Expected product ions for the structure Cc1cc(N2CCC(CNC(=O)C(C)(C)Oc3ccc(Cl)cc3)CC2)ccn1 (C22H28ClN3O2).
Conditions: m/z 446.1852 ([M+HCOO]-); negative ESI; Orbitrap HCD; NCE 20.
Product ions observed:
strong (>30%): 314.143 [C18H21ClN3-] 44.998
medium (5-30%): 400.180 [C22H27ClN3O2-]
weak (<5%): 187.124 [C12H15N2-] 126.996 [C6H4ClO-]
